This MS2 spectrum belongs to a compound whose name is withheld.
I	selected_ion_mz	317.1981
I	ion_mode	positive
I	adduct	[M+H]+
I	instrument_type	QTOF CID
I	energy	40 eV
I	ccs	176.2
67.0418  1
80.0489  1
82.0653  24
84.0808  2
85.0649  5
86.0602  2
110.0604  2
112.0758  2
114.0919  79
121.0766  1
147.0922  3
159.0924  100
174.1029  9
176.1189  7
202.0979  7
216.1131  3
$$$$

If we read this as [M+H]+, the neutral should be 317.1981 - 1.0073 = 316.1908 Da.
10 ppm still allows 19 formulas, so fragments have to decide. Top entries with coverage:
C14H25FN4O3 -0.8 ppm, 91%
C17H24N4O2 +2.8 ppm, 100%
C10H21FN10O +7.7 ppm, 97%
Of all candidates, C17H24N4O2 explains the product ions best (+2.8 ppm, RDBE 8).
Fragment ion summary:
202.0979 C11H12N3O+, loss of C6H13NO
176.1189 C10H14N3+, loss of C7H11NO2
174.1029 C10H12N3+, loss of C7H13NO2
159.0924 C10H11N2+, loss of C7H14N2O2
114.0919 C6H12NO+, loss of C11H13N3O
85.0649 C5H9O+, loss of C12H16N4O
82.0653 C5H8N+, loss of C12H17N3O2
Verdict: COCC1(C(=O)NCc2nc3cc(C)ccc3n2C)CCCN1 (formula C17H24N4O2).
